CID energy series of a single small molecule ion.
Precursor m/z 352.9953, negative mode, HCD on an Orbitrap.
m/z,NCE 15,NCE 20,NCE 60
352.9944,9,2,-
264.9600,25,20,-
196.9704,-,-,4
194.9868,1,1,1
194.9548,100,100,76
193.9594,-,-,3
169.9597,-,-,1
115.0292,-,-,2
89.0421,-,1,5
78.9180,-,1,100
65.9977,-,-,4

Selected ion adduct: [M-H]-
Assign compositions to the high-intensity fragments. 264.9600 C10H6BrN2O2-; 78.9180 Br-
Assigned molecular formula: C14H15BrN2O2S
Suggested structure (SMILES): CC(C)CSc1nc(O)cc(=O)n1-c1ccc(Br)cc1
